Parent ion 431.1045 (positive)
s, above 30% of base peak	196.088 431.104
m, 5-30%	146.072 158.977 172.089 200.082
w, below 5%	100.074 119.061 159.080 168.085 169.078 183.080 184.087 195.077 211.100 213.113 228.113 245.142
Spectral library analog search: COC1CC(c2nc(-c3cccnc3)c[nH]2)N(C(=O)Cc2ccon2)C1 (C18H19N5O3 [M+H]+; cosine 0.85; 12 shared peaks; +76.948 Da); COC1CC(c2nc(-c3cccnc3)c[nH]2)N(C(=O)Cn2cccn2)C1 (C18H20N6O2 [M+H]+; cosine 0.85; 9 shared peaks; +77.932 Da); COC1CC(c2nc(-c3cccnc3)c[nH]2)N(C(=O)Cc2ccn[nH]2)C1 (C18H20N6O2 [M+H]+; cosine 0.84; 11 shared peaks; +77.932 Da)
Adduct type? [M+H]+
Give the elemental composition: C21H20Cl2N4O2
Output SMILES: COC1CC(c2nc(-c3cccnc3)c[nH]2)N(C(=O)Cc2ccc(Cl)cc2Cl)C1
Instrument: Bruker timsTOF Pro 2
CE: 20/40/60 eV combined
CCS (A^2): 202.3
